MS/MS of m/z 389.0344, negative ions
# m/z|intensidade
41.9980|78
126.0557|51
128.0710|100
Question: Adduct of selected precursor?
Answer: [M+Cl]-
Question: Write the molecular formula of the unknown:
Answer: C15H16Cl2N4O2
Question: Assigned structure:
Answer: NC(=O)C1(CNc2cnc3cc(Cl)c(Cl)cc3n2)CCOCC1
Question: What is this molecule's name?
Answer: 4-{[(6,7-dichloroquinoxalin-2-yl)amino]methyl}oxane-4-carboxamide
Question: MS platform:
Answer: Orbitrap ID-X
Question: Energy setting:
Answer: NCE 60
